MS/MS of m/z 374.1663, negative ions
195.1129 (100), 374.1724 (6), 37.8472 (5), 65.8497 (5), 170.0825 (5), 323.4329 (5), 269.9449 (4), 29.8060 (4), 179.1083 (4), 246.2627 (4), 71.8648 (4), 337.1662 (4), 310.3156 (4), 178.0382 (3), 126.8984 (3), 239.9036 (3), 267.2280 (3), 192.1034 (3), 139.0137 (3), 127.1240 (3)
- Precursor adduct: [M-H]-
- Candidate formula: C18H25N5O2S
- Peak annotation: 195.1129 C10H15N2O2-
- Which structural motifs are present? amide; urea; thiophene; pyrazole
- Which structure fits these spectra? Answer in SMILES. O=C(CC1CCCC1)NCCNC(=O)Nc1ccnn1Cc1cccs1
- Compound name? 2-cyclopentyl-N-{2-[({1-[(thiophen-2-yl)methyl]-1H-pyrazol-5-yl}carbamoyl)amino]ethyl}acetamide
- MS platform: Bruker timsTOF Pro 2
- Collision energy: 20/40/60 eV combined
- Collision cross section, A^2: 201.8
